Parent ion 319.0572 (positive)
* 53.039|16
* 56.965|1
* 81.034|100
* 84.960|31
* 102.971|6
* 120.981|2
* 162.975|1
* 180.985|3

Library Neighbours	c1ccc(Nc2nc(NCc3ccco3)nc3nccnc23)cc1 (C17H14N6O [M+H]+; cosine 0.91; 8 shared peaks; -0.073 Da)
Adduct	[M+H]+
Candidate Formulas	C7H16ClFN6OS2 (-0.1 ppm), C15H14N2O2S2 (+0.8 ppm), C12H10ClF3N4O (+1.3 ppm), C20H8F2O2 (+2.2 ppm), C10H9F3N6OS (-3.6 ppm); 45 CHNOPSFCl formulas within 5 ppm
Formula	C15H14N2O2S2
Precursor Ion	C15H15N2O2S2+
Fragments	81.034 C5H5O+, 53.039 C4H5+
Smiles	C(c1ccco1)n1c(SC)nc2sc3c(c2c1=O)CCC3
Instrument	Orbitrap ID-X
Collision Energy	NCE 60
